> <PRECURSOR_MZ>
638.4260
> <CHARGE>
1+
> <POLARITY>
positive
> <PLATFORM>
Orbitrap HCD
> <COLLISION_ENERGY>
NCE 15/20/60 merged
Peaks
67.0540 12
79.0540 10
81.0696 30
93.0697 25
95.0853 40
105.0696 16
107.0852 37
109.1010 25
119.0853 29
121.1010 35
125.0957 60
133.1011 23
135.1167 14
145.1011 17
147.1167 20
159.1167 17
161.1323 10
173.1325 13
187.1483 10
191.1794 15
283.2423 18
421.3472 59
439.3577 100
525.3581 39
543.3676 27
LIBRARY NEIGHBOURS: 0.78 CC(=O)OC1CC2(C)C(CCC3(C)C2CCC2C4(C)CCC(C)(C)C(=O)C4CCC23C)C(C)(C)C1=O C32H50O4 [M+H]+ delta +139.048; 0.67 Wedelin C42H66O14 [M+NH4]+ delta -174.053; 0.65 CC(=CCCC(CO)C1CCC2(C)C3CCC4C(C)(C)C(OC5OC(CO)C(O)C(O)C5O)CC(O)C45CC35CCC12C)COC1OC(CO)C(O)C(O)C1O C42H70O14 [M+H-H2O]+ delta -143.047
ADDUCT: [M+NH4]+
FORMULA: C35H56O9
RDBE: 8
CLASS: Triterpenoids
NP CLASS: Terpenoids; Triterpenoids
SMILES: C=C(C)C(O)CCC(C)(O)C1(O)CCC2(C)C1C(OC(C)=O)CC1C3(C)CCC(OC(=O)CC(=O)O)C(C)(C)C3CCC12C
REPORTED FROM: Betula pendula
